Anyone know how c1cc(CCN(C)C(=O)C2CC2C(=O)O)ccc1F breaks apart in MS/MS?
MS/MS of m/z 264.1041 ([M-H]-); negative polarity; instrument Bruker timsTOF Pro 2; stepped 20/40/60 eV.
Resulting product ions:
98.060 70 C5H8NO-
109.045 14 C7H6F-
111.008 3 C5H3O3-
142.051 71 C6H8NO3-
178.067 3 C10H9FNO-
264.105 100 C14H15FNO3-
CCS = 237.2
